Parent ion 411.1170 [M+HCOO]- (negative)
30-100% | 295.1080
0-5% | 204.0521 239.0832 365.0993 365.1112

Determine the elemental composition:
C18H17F3N2O3
Putative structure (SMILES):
O=C(c1ccc(OCc2ccccc2)nc1)N1CCC(O)(C(F)(F)F)C1
Instrument:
Bruker timsTOF Pro 2
Collision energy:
20 eV
CCS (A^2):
197.1
